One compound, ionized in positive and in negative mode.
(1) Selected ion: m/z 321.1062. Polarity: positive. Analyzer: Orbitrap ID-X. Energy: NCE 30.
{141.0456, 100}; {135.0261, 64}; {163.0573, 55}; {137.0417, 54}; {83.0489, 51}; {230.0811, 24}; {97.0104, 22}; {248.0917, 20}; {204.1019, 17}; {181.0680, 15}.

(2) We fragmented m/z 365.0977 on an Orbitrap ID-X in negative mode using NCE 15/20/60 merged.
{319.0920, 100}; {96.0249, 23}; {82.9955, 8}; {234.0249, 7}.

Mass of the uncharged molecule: 320.0989 from 321.1062 as [M+H]+; 320.0995 from 365.0977 as [M+HCOO]-.
Question: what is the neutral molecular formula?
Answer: C16H17FN2O2S
Question: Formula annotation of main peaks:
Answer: from the [M+HCOO]- precursor, 319.0920 C16H16FN2O2S-; 96.0249 C5H3FN-; 82.9955 C4H3S-
Question: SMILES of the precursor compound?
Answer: O=C(NC(c1cccs1)C1CCOCC1)c1cncc(F)c1
